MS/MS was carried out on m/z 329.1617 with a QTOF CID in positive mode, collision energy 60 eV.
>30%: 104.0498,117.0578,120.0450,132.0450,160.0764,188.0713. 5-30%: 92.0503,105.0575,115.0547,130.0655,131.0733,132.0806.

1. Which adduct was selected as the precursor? [M+H]+
2. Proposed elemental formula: C17H20N4O3
3. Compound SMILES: Cc1noc(C(C)(C)NC(=O)c2ccc(N3CCCC3=O)cc2)n1
4. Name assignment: N-[2-(3-methyl-1,2,4-oxadiazol-5-yl)propan-2-yl]-4-(2-oxopyrrolidin-1-yl)benzamide
